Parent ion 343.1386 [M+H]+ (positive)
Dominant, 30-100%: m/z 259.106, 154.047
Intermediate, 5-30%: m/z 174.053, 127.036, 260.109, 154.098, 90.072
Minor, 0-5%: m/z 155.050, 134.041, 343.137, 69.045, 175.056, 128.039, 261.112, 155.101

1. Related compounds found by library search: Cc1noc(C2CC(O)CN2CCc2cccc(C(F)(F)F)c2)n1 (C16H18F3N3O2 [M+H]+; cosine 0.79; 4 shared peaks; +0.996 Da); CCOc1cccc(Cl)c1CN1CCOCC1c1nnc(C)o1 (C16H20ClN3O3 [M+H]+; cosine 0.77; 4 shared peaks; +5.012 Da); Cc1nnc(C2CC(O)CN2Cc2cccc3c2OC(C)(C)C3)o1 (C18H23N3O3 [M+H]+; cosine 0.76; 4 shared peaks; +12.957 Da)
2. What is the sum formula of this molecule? C15H17F3N4O2
3. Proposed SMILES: CCN(CC(=O)Nc1ccccc1C(F)(F)F)Cc1nc(C)no1
4. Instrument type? Bruker timsTOF Pro 2
5. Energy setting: stepped 20/40/60 eV
6. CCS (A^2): 176.4
